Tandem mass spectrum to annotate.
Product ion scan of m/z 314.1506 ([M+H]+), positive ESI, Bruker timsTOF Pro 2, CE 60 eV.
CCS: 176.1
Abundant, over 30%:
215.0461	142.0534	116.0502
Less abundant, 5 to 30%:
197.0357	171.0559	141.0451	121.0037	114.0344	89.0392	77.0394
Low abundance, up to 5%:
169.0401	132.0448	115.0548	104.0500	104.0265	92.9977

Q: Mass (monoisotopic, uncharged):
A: 313.1426
Q: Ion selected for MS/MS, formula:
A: C17H20N3O3+
Q: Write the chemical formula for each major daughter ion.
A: 215.0461 C11H7N2O3+; 171.0559 C10H7N2O+; 142.0534 C9H6N2+
Q: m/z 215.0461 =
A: C11H7N2O3+
Q: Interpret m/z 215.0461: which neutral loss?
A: C6H13N
Q: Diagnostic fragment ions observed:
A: 77.0394 = phenyl
Q: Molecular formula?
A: C17H19N3O3
Q: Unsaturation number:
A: 10
Q: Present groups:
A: carboxylic acid; amide; benzene ring; pyrrolidine; pyrazole
Q: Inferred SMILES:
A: CC1(C)CCCN1C(=O)c1cc(C(=O)O)n(-c2ccccc2)n1
Q: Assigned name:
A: 3-(2,2-dimethylpyrrolidine-1-carbonyl)-1-phenyl-1H-pyrazole-5-carboxylic acid
